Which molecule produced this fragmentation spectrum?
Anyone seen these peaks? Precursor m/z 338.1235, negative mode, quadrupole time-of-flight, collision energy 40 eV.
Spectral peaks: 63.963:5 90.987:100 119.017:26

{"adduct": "[M-H]-", "neutral_mass": "339.1304", "precursor_ion": "C17H21FNO3S-", "fragments": "119.017 C4H7O2S-, 90.987 C2H3O2S-, 63.963 O2S-", "formula": "C17H22FNO3S", "rdbe": "7", "groups": "amide; benzene ring; aryl fluoride", "smiles": "O=C(NCC1(c2ccc(F)cc2)CCCC1)C1CCCS1(=O)=O"}
